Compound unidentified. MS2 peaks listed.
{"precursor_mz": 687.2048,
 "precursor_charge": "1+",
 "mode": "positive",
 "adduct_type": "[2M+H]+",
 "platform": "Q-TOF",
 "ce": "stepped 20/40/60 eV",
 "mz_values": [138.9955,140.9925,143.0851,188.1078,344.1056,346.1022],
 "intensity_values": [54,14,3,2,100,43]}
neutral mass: 343.0975
precursor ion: C38H37Cl2N2O6+
formula: C19H18ClNO3
rdbe: 11
smiles: O=C(O)c1ccccc1C1CCN(C(=O)c2ccc(Cl)cc2)CC1
